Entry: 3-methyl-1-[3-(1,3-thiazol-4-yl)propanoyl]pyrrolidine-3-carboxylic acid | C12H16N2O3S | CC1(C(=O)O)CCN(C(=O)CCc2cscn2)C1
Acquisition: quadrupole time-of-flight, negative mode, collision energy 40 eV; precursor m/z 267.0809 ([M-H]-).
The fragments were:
85.012; 14 | 96.999; 45 C4H3NS- | 110.007; 10 C5H4NS- | 112.022; 65 C5H6NS- | 126.001; 8 | 127.009; 32 | 128.017; 56 | 128.071; 100 C6H10NO2- | 137.018; 6 C6H5N2S- | 154.070; 9 | 155.028; 16 C6H7N2OS- | 196.081; 33
